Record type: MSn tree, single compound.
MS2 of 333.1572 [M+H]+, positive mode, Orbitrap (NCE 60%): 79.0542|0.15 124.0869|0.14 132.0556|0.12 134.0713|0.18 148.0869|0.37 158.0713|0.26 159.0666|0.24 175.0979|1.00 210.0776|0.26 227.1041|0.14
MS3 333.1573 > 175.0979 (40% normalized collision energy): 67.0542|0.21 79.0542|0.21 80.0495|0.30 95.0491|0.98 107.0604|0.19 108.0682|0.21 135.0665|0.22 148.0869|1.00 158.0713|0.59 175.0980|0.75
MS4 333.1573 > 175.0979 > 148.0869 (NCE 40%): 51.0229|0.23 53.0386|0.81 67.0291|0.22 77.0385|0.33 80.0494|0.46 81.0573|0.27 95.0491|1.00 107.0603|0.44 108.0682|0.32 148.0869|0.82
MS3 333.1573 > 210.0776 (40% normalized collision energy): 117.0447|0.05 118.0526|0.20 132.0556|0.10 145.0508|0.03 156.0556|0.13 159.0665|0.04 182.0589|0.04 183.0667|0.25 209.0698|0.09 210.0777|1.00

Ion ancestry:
C17H17N8+ -(C6H9N3)-> C11H8N5+
FORMULA: C17H16N8
CLASS: Benzimidazoles
SMILES: c1cc(Nc2cc(C3CC3)[nH]n2)nc(Nc2ccc3nc[nH]c3c2)n1
